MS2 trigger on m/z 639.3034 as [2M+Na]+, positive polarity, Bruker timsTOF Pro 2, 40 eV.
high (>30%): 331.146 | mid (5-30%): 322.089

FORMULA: C16H24N2O2S
